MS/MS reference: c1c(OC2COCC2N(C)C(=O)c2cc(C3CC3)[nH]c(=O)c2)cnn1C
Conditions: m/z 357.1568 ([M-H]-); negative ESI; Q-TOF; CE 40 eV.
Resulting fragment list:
(259.109 100.0)[C14H15N2O3-] (229.098 47.8)[C13H13N2O2-] (97.041 21.3)[C4H5N2O-] (357.157 20.1)[C18H21N4O4-] (257.094 18.9)[C14H13N2O3-]
(134.062 13.4)[C8H8NO-] (214.075 12.5)[C12H10N2O2-] (133.054 9.0) (173.072 7.4)[C10H9N2O-] (215.082 7.1)[C12H11N2O2-]
(191.083 6.9)[C10H11N2O2-] (172.077 5.9) (176.071 3.8)[C10H10NO2-] (213.067 3.8)[C12H9N2O2-] (174.093 3.8)
(241.097 3.6)[C14H13N2O2-] (201.067 3.4)[C11H9N2O2-] (227.082 3.1)[C13H11N2O2-] (243.079 2.8)[C13H11N2O3-] (202.075 2.8)[C11H10N2O2-]
Ion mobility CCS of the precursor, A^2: 186.8
